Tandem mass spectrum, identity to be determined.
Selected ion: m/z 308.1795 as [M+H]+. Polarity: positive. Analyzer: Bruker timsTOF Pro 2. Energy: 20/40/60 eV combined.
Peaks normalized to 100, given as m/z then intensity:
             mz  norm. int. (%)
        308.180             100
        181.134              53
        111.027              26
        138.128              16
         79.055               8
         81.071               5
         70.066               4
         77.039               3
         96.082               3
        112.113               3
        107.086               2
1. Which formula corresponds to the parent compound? C16H25N3OS
2. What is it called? 1-{9-methyl-9-azabicyclo[3.3.1]nonan-3-yl}-3-[(5-methylthiophen-2-yl)methyl]urea
3. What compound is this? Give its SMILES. Cc1ccc(CNC(=O)NC2CC3CCCC(C2)N3C)s1
